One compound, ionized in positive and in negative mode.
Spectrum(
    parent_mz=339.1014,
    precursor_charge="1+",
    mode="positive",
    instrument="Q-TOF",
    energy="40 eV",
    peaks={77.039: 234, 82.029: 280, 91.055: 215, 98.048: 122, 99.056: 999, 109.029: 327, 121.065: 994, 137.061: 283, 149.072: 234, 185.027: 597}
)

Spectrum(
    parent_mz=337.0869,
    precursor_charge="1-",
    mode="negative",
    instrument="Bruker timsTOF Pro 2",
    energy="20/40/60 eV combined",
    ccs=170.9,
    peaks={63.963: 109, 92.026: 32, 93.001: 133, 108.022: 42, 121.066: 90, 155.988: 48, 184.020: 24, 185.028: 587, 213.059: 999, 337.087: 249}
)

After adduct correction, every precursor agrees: 338.0941 from 339.1014 as [M+H]+, 338.0942 from 337.0869 as [M-H]-.
formula: C15H18N2O5S
fragments: from the [M-H]- precursor, 213.059 C10H13O3S-; 185.028 C8H9O3S-; 121.066 C8H9O-; 93.001 C2H5O2S-; 63.963 O2S-
smiles: CCOc1ccc(S(=O)(=O)C(C)C(=O)Nc2cc(C)no2)cc1
